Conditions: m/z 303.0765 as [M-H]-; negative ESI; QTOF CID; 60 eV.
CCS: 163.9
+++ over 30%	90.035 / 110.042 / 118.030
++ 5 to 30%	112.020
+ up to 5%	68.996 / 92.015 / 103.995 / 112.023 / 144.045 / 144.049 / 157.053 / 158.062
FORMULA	C13H12F4N2O2
SMILES	C1(=O)CC(C(=O)Nc2ccccc2F)CN1CC(F)(F)F
